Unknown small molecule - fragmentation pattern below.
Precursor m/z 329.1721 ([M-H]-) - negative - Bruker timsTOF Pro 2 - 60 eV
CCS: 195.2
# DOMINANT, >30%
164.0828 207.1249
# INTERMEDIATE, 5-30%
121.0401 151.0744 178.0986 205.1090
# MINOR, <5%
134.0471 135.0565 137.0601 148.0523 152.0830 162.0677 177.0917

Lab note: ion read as [M-H]-, so M = 329.1721 + 1.0073 = 330.1794 Da.
10 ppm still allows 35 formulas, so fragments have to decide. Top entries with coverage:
C11H23ClN10 -0.6 ppm, 100%
C13H26ClF3N4 -1.3 ppm, 100%
C16H22N6O2 -3.2 ppm, 100%
C14H21F3N6 +4.2 ppm, 100%
C11H22N8O4 +9.0 ppm, 100%
The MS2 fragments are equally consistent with C16H22N6O2 and with C11H23ClN10; C16H22N6O2 is the formula (-3.2 ppm, RDBE 9).
Breaking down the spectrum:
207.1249 C10H15N4O-, loss of C6H6N2O
205.1090 C10H13N4O-, loss of C6H8N2O
178.0986 C9H12N3O-, loss of C7H9N3O
164.0828 C8H10N3O-, loss of C8H11N3O
135.0565 C7H7N2O-, loss of C9H14N4O
121.0401 C6H5N2O-, loss of C10H16N4O
Assigned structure Cc1cnn(CC(=O)N2CCC(c3cc(O)nc(N(C)C)n3)C2)c1; molecular formula C16H22N6O2.
